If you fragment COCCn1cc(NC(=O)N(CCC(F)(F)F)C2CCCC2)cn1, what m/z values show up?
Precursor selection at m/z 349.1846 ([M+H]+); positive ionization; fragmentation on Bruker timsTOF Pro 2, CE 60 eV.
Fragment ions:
- BIG PEAKS (over 30%): 136.0509	81.0454	109.0403
- MID-SIZE PEAKS (5 to 30%): 108.0565	110.0369	93.0454	168.0773	118.0404
CCS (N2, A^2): 185.4
